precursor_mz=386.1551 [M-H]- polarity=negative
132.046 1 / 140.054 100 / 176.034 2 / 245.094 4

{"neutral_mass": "387.1617", "formula": "C20H25N3O3S", "fragments": "245.094 C13H13N2O3-; 140.054 C7H10NS-", "smiles": "Cc1c(NC(=O)c2cnc(C(C)(C)C)s2)cccc1C(=O)N1CCOCC1", "name": "2-tert-butyl-N-[2-methyl-3-(morpholine-4-carbonyl)phenyl]-1,3-thiazole-5-carboxamide", "instrument": "Bruker timsTOF Pro 2", "collision_energy": "40 eV", "ccs": "204.5"}
